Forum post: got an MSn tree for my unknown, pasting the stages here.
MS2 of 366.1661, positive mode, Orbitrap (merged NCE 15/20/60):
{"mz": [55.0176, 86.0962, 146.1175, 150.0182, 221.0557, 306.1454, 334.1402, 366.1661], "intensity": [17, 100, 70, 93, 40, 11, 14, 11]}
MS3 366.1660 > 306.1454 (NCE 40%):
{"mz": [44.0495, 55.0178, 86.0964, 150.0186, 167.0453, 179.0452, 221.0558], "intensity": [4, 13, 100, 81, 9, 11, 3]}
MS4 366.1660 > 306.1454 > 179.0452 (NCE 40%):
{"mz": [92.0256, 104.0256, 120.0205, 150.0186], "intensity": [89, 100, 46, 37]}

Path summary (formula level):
C17H24N3O6+ -(C2H4O2)-> C15H20N3O4+ -(C7H13NO)-> C8H7N2O3+
Question: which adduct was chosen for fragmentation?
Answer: [M+H]+
Question: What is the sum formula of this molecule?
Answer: C17H23N3O6
Question: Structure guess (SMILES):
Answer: COC(=O)C(CC(C)C)NC(=O)CCNC(=O)c1ccc([N+](=O)[O-])cc1
